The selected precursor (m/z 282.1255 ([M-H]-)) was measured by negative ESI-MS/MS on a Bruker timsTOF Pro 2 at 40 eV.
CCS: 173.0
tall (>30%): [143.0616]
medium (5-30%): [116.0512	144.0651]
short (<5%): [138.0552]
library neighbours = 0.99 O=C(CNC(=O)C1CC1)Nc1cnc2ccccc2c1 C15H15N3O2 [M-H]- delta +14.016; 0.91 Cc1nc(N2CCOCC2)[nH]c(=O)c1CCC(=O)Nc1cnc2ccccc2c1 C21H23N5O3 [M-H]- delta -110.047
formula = C16H17N3O2
fragments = 143.0616 C9H7N2-
name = 2-[(1-methylcyclopropyl)formamido]-N-(quinolin-3-yl)acetamide
smiles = CC1(C(=O)NCC(=O)Nc2cnc3ccccc3c2)CC1
